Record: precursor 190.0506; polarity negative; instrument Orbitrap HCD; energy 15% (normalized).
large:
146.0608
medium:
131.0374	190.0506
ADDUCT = [M-H]-
CANDIDATE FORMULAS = C8H11F2NS (-0.8 ppm), C10H9NO3 (-1.9 ppm), C5H10ClN5O (+2.6 ppm), C5H9F4NO2 (+4.9 ppm)
FORMULA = C10H9NO3
SMILES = O(C)c1c(C(=O)O)[nH]c2ccccc12
